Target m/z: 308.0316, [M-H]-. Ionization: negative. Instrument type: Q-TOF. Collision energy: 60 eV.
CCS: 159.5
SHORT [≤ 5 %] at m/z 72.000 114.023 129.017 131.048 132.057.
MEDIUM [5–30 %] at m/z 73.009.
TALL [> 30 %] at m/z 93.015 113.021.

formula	C13H9F2N3O2S
smiles	c12nc[nH]c1cccc2NS(=O)(=O)c1cc(F)cc(F)c1
